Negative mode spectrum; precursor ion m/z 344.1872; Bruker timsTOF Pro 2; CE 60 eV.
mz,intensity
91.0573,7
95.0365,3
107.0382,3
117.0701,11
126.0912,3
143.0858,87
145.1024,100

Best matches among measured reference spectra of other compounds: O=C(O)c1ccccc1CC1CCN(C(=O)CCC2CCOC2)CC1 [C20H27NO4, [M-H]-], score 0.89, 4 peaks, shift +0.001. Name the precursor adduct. [M-H]-. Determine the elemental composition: C20H27NO4. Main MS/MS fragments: 145.1024 C11H13-; 143.0858 C11H11-; 117.0701 C9H9-. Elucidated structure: CC1CC(C(=O)N2CCC(Cc3ccccc3C(=O)O)CC2)CCO1.
